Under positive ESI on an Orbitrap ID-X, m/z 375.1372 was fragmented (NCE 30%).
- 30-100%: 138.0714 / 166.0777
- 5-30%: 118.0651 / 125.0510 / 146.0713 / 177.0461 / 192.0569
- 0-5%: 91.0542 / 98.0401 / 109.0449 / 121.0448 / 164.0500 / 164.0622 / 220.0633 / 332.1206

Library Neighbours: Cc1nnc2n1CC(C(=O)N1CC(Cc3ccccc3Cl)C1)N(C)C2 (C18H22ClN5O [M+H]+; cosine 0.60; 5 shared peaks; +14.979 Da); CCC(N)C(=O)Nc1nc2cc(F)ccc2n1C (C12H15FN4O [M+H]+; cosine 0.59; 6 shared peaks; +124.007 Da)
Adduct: [M+H]+
Formula: C17H16F2N6O2
Precursor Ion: C17H17F2N6O2+
Smiles: Cc1nnnn1-c1cc(NC(=O)NCC(O)c2ccc(F)cc2)ccc1F
